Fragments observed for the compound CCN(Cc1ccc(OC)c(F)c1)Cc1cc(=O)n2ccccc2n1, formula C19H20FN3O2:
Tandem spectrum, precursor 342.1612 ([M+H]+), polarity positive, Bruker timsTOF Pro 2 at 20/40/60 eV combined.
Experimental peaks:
139.0561	999	C8H8FO+
342.1614	103	C19H21FN3O2+
77.0387	72	C6H5+
105.0338	54	C7H5O+
96.0372	30	C6H5F+
109.0451	23	C7H6F+
CCS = 177.2
